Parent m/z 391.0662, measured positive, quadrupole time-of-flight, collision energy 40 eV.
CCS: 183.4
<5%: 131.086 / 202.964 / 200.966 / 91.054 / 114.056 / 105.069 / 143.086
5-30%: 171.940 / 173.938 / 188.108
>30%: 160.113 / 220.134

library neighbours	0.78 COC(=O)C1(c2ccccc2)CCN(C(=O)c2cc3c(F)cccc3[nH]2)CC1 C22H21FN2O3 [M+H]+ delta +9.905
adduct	[M+H]+
formula	C18H19BrN2O3
precursor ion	C18H20BrN2O3+
fragments	220.134 C13H18NO2+; 171.940 C5H3BrNO+; 160.113 C11H14N+
smiles	COC(=O)C1(c2ccccc2)CCN(C(=O)c2cc(Br)c[nH]2)CC1
